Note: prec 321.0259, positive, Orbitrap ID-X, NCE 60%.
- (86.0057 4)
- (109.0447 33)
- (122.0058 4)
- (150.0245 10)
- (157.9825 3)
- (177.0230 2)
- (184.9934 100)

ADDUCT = [M+H]+
CANDIDATE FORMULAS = C15H10ClFN2OS (-0.1 ppm), C9H10Cl2N6O3 (-1.6 ppm), C12H11ClF2N2O2S (-3.6 ppm), C11H8F3N2O4P (+3.9 ppm), C10H5ClN8O3 (+4.1 ppm); 45 CHNOPSFCl formulas within 5 ppm
FORMULA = C15H10ClFN2OS
RDBE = 11
SMILES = O=C(Cc1ccc(F)cc1)Nc1nc2c(Cl)cccc2s1
